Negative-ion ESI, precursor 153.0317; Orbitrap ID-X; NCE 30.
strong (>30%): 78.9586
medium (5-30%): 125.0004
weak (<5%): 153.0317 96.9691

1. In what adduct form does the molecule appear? [M-H]-
2. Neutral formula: C4H11O4P
3. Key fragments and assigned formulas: 125.0004 C2H6O4P-, 78.9586 O3P-
4. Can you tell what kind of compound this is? Organic acids and derivatives > Organic phosphoric acids and derivatives > Phosphate esters
5. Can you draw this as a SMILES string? CCOP(=O)(O)OCC
6. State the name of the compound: diethyl hydrogen phosphate
